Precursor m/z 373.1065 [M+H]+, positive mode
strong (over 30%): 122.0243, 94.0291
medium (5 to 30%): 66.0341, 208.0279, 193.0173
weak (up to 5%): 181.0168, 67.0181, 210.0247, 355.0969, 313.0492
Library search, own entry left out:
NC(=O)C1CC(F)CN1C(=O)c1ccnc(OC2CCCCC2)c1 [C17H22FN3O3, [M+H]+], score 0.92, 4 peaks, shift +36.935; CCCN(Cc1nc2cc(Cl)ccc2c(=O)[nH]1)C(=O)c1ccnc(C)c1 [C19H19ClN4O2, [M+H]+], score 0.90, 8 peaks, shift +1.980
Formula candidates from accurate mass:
C18H17ClN4O3 (+0.8 ppm), C10H18ClF5N4O3 (+1.2 ppm), C16H22ClN2O4P (-3.6 ppm), C21H13FN4O2 (-8.1 ppm); 143 CHNOPSFCl formulas within 10 ppm
Neutral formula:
C18H17ClN4O3
Major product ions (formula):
208.0279 C9H7ClN3O+, 193.0173 C9H6ClN2O+, 122.0243 C6H4NO2+, 94.0291 C5H4NO+, 66.0341 C4H4N+
What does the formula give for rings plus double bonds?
12
What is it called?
N-[(7-chloro-4-oxo-3,4-dihydroquinazolin-2-yl)methyl]-2-oxo-N-propyl-1,2-dihydropyridine-4-carboxamide
Annotated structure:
CCCN(Cc1nc2cc(Cl)ccc2c(=O)[nH]1)C(=O)c1cc[nH]c(=O)c1
Which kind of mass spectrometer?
Bruker timsTOF Pro 2
Energy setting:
40 eV
CCS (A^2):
189.1
